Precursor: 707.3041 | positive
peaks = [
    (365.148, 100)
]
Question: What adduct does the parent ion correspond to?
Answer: [2M+Na]+
Question: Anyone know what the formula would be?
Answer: C19H22N2O4
Question: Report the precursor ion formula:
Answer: C38H44N4NaO8+
Question: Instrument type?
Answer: Bruker timsTOF Pro 2
Question: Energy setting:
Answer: 40 eV
Question: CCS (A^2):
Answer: 261.0
